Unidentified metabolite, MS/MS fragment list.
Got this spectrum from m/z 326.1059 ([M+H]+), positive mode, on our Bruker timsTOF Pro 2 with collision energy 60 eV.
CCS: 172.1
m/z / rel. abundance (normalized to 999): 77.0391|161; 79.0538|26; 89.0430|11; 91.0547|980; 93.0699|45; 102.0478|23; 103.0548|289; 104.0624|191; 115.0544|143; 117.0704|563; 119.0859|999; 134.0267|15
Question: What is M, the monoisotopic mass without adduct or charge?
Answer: 325.0984
Question: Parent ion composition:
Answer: C15H20NO5S+
Question: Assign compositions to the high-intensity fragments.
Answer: 119.0859 C9H11+, 117.0704 C9H9+, 91.0547 C7H7+
Question: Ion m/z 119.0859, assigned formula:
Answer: C9H11+
Question: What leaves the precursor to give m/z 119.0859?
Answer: C6H9NO5S
Question: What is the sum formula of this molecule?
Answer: C15H19NO5S
Question: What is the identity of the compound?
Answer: 4-[2-(2-ethylphenyl)acetyl]-1,1-dioxo-1lambda6-thiomorpholine-3-carboxylic acid
Question: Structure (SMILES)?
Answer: c1(CC(=O)N2CCS(=O)(=O)CC2C(=O)O)ccccc1CC
